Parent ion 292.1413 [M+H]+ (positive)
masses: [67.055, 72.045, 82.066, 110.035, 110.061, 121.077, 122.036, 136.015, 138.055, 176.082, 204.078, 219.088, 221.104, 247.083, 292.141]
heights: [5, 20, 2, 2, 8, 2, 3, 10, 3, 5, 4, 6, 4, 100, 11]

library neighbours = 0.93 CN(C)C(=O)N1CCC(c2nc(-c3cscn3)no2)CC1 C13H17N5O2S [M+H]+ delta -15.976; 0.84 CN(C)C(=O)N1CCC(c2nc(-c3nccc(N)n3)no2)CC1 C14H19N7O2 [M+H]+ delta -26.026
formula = C13H17N5O3
precursor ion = C13H18N5O3+
smiles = CN(C)C(=O)N1CCC(c2nc(-c3cocn3)no2)CC1
name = N,N-dimethyl-4-[3-(1,3-oxazol-4-yl)-1,2,4-oxadiazol-5-yl]piperidine-1-carboxamide
instrument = Bruker timsTOF Pro 2
collision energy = 20/40/60 eV combined
ccs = 161.7
